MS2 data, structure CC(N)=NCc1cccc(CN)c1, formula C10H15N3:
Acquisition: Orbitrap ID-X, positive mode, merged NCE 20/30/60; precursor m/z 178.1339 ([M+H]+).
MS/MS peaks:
{"peaks": [[120.081,100,"C8H10N+"],[178.134,29,"C10H16N3+"],[91.054,28,"C7H7+"],[161.108,24,"C10H13N2+"],[132.081,20,"C9H10N+"],[93.070,11,"C7H9+"],[95.049,11],[103.054,11,"C8H7+"]]}
